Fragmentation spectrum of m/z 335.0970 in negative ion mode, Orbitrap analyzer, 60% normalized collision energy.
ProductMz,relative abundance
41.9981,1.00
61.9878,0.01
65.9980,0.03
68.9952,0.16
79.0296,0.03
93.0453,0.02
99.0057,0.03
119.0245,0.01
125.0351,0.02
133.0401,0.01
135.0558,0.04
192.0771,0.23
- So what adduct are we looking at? [M-H]-
- What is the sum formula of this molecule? C12H15F3N4O4
- Which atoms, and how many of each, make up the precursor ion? C12H14F3N4O4-
- Can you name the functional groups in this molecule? carbamate; pyrrolidine; pyrimidine; trifluoromethyl
- Proposed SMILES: Cn1c(=O)cc(N2CCC(NC(=O)OCC(F)(F)F)C2)[nH]c1=O
